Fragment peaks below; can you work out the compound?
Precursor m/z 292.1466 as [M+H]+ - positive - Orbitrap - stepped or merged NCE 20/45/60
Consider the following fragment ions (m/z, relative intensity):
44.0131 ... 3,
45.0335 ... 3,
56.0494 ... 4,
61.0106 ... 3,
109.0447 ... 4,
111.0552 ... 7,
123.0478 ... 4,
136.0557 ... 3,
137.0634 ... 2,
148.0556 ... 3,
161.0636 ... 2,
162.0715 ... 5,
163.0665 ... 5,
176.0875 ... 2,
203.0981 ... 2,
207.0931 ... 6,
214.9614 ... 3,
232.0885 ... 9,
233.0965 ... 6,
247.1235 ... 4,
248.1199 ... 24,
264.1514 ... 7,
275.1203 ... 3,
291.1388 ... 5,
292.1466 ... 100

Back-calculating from [M+H]+, 292.1466 - 1.0073 yields a neutral mass of 291.1393 Da.
11 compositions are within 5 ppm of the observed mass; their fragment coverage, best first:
C15H18FN3O2 +3.5 ppm, 89%
C16H22NO2P +1.7 ppm, 64%
C12H19F2N3O3 -0.4 ppm, 61%
C17H22ClNO +1.1 ppm, 53%
C7H20ClF2N7O +2.5 ppm, 35%
Only C15H18FN3O2 explains m/z 111.0552, assigning it to C5H7N2O+; C16H22NO2P does not.
The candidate C15H18FN3O2 wins on explained fragment intensity; error +3.5 ppm, RDBE 8.
Consistent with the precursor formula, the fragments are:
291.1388 C15H18FN3O2+, loss of H
264.1514 C14H19FN3O+, loss of carbon monoxide (CO)
248.1199 C13H15FN3O+, loss of C2H4O
232.0885 C12H11FN3O+, loss of C3H8O
207.0931 C11H12FN2O+, loss of C4H7NO
162.0715 C10H9FN+, loss of C5H10N2O2
111.0552 C5H7N2O+, loss of C10H12FNO
Rough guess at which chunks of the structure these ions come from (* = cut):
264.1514 *CC(C)C(=NN*)c1ccc(N2CCOCC2)c(F)c1
207.0931 *c1ccc(C2=NNC(=O)CC2C)cc1F
111.0552 *C1=NNC(=O)CC1C
Result: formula C15H18FN3O2, SMILES CC1CC(=O)NN=C1c1ccc(N2CCOCC2)c(F)c1
